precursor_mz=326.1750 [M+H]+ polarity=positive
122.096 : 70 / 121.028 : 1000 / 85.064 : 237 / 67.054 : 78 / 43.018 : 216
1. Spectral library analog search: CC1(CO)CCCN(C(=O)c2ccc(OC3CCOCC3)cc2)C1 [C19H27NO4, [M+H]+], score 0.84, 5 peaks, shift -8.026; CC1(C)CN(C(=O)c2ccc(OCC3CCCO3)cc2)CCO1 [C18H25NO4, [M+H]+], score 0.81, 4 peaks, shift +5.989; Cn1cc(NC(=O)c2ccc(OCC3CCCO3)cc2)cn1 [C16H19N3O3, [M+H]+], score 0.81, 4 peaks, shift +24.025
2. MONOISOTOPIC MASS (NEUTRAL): 325.1678
3. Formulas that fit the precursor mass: C20H23NO3 (-0.2 ppm), C10H21F2N7O3 (+1.0 ppm), C12H27N3O5S (+1.8 ppm), C13H29ClN3O2P (-2.7 ppm), C14H24N5O2P (+3.0 ppm); 16 CHNOPSFCl formulas within 5 ppm
4. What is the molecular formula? C20H23NO3
5. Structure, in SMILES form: Cc1cccc(C)c1NC(=O)c1ccc(OCC2CCCO2)cc1
6. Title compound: N-(2,6-dimethylphenyl)-4-(tetrahydro-2-furanylmethoxy)benzamide
7. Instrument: Orbitrap ID-X
8. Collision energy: 60% (normalized)
